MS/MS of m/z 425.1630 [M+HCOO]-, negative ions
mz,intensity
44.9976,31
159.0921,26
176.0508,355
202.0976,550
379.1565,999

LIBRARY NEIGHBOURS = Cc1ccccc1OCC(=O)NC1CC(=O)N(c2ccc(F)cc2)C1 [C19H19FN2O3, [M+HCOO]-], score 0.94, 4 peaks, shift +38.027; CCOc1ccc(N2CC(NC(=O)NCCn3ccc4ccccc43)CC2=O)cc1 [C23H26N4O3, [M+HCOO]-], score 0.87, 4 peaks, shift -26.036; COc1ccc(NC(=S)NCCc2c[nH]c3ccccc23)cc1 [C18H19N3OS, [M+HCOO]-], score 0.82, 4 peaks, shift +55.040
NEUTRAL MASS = 380.1649
CANDIDATE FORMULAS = C21H21FN4O2 (-0.1 ppm), C12H23F2N8O2P (-0.4 ppm), C18H30F2O2S2 (-1.9 ppm), C9H24F3N8O3P (-3.4 ppm); 47 CHNOPSFCl formulas within 5 ppm
FORMULA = C21H21FN4O2
FRAGMENTS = 379.1565 C21H20FN4O2-; 202.0976 C11H12N3O-
SMILES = C1C(NC(=O)NCCc2c[nH]c3ccccc23)CC(=O)N1c1ccc(F)cc1
INSTRUMENT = Orbitrap ID-X
COLLISION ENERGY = NCE 15%
